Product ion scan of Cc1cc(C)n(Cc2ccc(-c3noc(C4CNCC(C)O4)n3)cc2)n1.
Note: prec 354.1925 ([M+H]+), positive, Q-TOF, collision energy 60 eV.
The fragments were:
peak 70.066 / 5 (C4H8N+)
peak 77.040 / 9 (C6H5+)
peak 89.039 / 21 (C7H5+)
peak 89.044 / 4
peak 90.048 / 10 (C7H6+)
peak 103.055 / 8
peak 104.052 / 4
peak 106.066 / 5
peak 116.050 / 34
peak 117.057 / 30
peak 118.064 / 15
peak 130.065 / 6
peak 131.062 / 43 (C8H7N2+)
peak 132.046 / 100
peak 142.067 / 6
peak 185.072 / 36 (C11H9N2O+)
Ion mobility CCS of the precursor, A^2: 199.0
